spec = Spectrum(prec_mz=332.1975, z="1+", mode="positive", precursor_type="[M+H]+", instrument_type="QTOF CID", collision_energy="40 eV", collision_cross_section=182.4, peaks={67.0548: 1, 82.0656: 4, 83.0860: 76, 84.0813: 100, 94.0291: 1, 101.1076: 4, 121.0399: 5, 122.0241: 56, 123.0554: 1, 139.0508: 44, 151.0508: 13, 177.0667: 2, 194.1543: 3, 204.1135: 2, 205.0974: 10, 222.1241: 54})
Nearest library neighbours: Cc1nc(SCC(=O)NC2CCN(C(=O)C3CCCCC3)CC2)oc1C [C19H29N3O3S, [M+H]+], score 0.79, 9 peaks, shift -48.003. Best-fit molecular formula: C18H25N3O3. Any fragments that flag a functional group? 84.0813 = tetrahydropyridinium (piperidine type). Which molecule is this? N-(1-cyclohexanecarbonylpiperidin-4-yl)-2-hydroxypyridine-3-carboxamide. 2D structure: O=C(NC1CCN(C(=O)C2CCCCC2)CC1)c1cccnc1O.
